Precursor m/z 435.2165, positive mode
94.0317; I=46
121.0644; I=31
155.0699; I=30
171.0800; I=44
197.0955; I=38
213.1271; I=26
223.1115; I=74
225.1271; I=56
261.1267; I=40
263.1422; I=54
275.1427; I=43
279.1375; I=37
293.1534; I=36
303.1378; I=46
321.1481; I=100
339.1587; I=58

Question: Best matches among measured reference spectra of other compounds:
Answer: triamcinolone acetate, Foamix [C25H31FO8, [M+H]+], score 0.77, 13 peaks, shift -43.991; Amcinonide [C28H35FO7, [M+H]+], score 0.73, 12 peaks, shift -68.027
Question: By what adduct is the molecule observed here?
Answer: [M+H]+
Question: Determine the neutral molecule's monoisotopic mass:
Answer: 434.2105
Question: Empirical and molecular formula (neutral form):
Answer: C24H31FO6
Question: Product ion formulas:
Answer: 339.1587 C21H23O4+, 321.1481 C21H21O3+, 303.1378 C21H19O2+, 225.1271 C16H17O+, 223.1115 C16H15O+
Question: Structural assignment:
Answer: CC1(C)OC2CC3C4CC(F)C5=CC(=O)C=CC5(C)C4C(O)CC3(C)C2(C(=O)CO)O1
Question: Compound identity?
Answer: flunisolide
Question: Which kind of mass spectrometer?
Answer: Orbitrap ID-X
Question: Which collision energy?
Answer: NCE 20%
